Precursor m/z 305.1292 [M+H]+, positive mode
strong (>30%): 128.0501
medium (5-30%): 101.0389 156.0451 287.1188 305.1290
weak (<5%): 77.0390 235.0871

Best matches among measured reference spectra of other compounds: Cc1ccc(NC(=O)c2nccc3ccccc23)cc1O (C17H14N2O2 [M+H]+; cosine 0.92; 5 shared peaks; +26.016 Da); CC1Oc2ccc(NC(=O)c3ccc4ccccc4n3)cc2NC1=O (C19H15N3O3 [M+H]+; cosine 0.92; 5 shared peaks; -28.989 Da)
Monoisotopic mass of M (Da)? 304.1212
Which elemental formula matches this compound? C19H16N2O2
Predicted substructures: amide, benzene ring, pyridine
Identify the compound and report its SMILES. C=CCOc1cccc(NC(=O)c2nccc3ccccc23)c1
What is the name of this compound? N-[3-(prop-2-en-1-yloxy)phenyl]isoquinoline-1-carboxamide
Which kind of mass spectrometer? Bruker timsTOF Pro 2
Collision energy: stepped 20/40/60 eV
Collision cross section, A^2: 175.7
